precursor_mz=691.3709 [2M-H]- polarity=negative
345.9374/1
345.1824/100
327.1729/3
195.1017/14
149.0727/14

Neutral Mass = 346.1893
Formula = C19H26N2O4
Fragments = 345.1824 C19H25N2O4-; 327.1729 C19H23N2O3-; 195.1017 C11H15O3-; 149.0727 C8H9N2O-
Name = 3-cyclohexyl-3-[(4-acetamidophenyl)carbamoyl]-3-methylpropanoic acid
Smiles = C(=O)(O)CC(C)(C(=O)Nc1ccc(NC(C)=O)cc1)C1CCCCC1
Instrument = Bruker timsTOF Pro 2
Collision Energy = 40 eV
Ccs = 265.2
